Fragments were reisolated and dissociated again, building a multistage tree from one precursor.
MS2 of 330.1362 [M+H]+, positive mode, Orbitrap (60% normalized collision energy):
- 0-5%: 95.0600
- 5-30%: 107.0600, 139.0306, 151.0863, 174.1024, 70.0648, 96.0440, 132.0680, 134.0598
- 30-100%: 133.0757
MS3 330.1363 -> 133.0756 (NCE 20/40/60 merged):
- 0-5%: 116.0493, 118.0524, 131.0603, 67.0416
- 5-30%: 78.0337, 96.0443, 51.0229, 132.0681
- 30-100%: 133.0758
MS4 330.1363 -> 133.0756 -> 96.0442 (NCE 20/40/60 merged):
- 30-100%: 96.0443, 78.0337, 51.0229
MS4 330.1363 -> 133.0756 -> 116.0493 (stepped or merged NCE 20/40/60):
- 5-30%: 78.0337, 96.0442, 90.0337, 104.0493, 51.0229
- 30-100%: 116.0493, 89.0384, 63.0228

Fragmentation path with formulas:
C18H21ClN3O+ -(C10H12ClNO)-> C8H9N2+ -(H3N)-> C8H6N+
Q: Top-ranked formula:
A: C18H20ClN3O
Q: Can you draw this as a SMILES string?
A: CN(C(=O)CCc1cccc(Cl)c1)C1CN(c2ccccn2)C1
